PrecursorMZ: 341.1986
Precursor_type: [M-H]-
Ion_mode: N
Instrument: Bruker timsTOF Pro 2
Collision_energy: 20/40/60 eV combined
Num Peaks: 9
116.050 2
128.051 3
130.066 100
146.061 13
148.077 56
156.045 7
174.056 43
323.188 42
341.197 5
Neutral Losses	H2O (water) to 323.188
Formula	C19H26N4O2
Rdbe	9
Name	3-[5-ethyl-1-(2-methylpropyl)-1H-pyrazol-4-yl]-1-(2-hydroxy-2,3-dihydro-1H-inden-1-yl)urea
Smiles	CCc1c(NC(=O)NC2c3ccccc3CC2O)cnn1CC(C)C
